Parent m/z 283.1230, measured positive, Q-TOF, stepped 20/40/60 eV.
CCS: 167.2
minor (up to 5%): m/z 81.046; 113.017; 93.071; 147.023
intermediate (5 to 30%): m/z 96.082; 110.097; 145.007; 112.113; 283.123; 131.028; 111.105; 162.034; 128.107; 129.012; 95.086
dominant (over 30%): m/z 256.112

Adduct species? [M+H]+. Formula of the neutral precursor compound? C12H18N4O2S. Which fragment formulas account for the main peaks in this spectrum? 256.112 C11H18N3O2S+, 110.097 C7H12N+, 96.082 C6H10N+. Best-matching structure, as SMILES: Cc1ncc(S(=O)(=O)NC2(C#N)CCCC(C)C2)[nH]1.
